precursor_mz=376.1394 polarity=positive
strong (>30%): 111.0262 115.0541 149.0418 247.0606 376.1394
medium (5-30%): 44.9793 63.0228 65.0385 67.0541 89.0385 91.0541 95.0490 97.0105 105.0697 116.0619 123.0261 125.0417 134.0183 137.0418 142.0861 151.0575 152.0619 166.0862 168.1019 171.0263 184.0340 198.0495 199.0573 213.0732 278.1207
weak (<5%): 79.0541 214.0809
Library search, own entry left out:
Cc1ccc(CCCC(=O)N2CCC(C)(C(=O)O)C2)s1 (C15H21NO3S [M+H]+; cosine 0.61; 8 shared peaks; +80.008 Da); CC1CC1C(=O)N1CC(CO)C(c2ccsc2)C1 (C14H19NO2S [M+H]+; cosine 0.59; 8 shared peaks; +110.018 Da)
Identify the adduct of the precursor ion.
[M+H]+
Q: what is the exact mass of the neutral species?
375.1327
Molecular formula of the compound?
C20H25NO2S2
So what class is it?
Piperidines / Piperidinecarboxylic acids and derivatives
Annotation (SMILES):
Cc1ccsc1C(=CCCN1CCCC(C(=O)O)C1)c1sccc1C
Best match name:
tiagabine
MS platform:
Orbitrap ID-X, MSn scans merged into one pseudo-MS2
Collision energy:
stepped or merged NCE 20/30/40/60
